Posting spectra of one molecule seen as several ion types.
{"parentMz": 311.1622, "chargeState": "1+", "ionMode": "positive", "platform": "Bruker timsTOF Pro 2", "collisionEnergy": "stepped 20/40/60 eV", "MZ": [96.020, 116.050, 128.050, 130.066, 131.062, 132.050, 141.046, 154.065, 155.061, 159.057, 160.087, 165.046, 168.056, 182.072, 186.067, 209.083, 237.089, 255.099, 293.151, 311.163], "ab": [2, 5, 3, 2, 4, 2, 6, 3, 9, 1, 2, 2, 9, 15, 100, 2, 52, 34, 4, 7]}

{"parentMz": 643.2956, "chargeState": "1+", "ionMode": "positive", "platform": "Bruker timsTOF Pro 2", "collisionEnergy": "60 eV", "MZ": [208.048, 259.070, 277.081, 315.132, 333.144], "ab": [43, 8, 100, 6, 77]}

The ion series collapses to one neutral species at 310.1549 from 311.1622 as [M+H]+; 310.1532 from 643.2956 as [2M+Na]+.
1. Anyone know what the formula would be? C16H18N6O
2. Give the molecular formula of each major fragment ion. from the [2M+Na]+ precursor, 333.144 C16H18N6NaO+, 277.081 C12H10N6NaO+, 259.070 C12H8N6Na+, 208.048 C10H7N3NaO+
3. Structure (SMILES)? CC(C)(C)n1cnc(C(=O)Nc2ccccc2-c2cc[nH]n2)n1
4. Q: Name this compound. 1-tert-butyl-N-[2-(1H-pyrazol-3-yl)phenyl]-1H-1,2,4-triazole-3-carboxamide
